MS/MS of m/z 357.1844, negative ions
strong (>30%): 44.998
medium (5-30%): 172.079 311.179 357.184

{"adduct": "[M+HCOO]-", "formula": "C16H28N2O2S", "fragments": "311.179 C16H27N2O2S-, 172.079 C8H14NOS-", "smiles": "O=C(CCSCCC(=O)NC1CCCC1)NC1CCCC1", "name": "N-cyclopentyl-3-[3-(cyclopentylamino)-3-oxopropyl]sulfanylpropanamide", "instrument": "Orbitrap ID-X", "collision_energy": "NCE 15"}
